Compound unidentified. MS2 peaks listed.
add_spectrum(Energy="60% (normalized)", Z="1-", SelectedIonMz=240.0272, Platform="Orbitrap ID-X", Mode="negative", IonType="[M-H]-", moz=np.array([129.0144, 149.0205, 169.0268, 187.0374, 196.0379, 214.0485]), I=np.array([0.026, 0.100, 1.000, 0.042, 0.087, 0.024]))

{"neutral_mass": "241.0351", "fragments": "196.0379 C10H5F3N-", "formula": "C11H6F3NO2", "rdbe": "8", "smiles": "O=C(O)c1cncc2c(C(F)(F)F)cccc12", "name": "8-(Trifluoromethyl)isoquinoline-4-carboxylic acid"}
